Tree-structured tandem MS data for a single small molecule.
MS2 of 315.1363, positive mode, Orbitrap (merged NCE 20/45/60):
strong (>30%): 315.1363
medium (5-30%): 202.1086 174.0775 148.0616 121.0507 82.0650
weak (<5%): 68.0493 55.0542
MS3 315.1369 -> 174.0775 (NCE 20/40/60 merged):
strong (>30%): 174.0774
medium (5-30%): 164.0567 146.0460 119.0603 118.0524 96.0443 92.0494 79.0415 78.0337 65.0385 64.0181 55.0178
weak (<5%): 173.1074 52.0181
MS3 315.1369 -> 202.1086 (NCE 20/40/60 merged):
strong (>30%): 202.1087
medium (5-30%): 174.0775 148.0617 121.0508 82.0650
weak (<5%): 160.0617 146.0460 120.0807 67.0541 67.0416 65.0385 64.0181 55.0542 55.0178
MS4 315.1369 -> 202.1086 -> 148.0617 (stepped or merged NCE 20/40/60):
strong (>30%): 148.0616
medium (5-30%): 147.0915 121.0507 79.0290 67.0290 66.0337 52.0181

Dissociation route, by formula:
C15H16FN6O+ -(C7H8FNO)-> C8H8N5+
C15H16FN6O+ -(C5H4FNO)-> C10H12N5+ -(C4H6)-> C6H6N5+
{"adduct": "[M+H]+", "formula": "C15H15FN6O", "smiles": "Fc1ccc(OCC2CCN(c3ccc4nncn4n3)C2)nc1"}
